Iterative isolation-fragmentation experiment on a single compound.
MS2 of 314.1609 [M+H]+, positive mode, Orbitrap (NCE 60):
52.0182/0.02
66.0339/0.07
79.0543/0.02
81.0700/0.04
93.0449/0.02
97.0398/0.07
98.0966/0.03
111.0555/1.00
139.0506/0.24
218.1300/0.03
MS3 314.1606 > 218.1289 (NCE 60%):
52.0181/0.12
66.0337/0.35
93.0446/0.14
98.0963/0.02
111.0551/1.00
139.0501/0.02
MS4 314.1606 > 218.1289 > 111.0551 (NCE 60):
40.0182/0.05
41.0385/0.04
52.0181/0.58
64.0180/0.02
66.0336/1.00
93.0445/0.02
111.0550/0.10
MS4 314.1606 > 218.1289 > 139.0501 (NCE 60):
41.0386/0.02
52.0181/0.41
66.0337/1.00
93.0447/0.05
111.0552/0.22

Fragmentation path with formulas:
C16H20N5O2+ -(C4H4N2O)-> C12H16N3O+ -(C7H9N)-> C5H7N2O+
Question: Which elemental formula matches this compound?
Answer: C16H19N5O2
Question: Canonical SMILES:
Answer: c1ccnc(OCC2CCN(C(=O)c3cnc(C)cn3)CC2)n1
